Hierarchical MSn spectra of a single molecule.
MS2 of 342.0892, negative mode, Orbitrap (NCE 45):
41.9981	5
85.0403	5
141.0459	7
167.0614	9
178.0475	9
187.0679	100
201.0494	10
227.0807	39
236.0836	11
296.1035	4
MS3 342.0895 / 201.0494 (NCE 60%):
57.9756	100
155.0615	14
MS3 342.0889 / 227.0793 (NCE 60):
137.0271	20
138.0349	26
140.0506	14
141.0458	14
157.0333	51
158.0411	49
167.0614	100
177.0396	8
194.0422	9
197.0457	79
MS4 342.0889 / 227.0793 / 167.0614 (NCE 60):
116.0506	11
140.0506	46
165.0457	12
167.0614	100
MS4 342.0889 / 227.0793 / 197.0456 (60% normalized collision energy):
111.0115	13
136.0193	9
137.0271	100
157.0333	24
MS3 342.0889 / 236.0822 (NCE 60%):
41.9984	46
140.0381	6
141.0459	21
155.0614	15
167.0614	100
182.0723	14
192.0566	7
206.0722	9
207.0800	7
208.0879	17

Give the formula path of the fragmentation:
C15H15F3N3OS-, minus C4H5NOS gives C11H10F3N2-, minus F3H3 gives C11H7N2-
C15H15F3N3OS-, minus C4H5NOS gives C11H10F3N2-, minus CH4N gives C10H6F3N-
Which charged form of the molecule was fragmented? [M-H]-
Formula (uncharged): C15H16F3N3OS
Connectivity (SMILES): O=C(NCCc1c(C(F)(F)F)[nH]c2ccccc12)C1CSCN1
